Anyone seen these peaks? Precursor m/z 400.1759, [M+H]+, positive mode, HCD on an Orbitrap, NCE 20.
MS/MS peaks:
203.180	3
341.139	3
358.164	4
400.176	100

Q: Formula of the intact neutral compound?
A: C22H25NO6
Q: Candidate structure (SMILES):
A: COc1cc2c(c(OC)c1OC)-c1ccc(OC)c(=O)cc1C(NC(C)=O)CC2
Q: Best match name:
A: colchicine
Q: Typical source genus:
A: Colchicum
